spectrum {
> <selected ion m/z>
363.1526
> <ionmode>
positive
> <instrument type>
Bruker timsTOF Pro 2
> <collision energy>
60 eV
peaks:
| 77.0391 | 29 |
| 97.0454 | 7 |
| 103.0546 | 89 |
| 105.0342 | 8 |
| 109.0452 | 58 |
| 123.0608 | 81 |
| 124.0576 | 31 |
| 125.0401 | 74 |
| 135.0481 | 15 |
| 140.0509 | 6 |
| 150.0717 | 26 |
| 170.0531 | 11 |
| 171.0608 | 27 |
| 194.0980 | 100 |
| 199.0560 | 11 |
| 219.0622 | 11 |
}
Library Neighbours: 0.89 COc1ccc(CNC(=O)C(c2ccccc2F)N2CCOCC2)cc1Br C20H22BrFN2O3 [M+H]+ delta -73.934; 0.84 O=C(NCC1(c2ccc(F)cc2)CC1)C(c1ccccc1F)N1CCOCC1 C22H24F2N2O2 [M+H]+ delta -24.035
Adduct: [M+H]+
Candidate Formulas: C11H22ClF3N6O2 (+2.3 ppm), C13H28ClFN2O4S (+3.0 ppm), C19H20F2N2O3 (+3.1 ppm), C11H25ClF2N6OS (-3.8 ppm), C14H21ClF2N6O (+5.5 ppm); 92 CHNOPSFCl formulas within 10 ppm
Formula: C19H20F2N2O3
Smiles: O=C(NCc1ccc(O)c(F)c1)C(c1ccccc1F)N1CCOCC1
Name: N-[(3-fluoro-4-hydroxyphenyl)methyl]-2-(2-fluorophenyl)-2-(morpholin-4-yl)acetamide
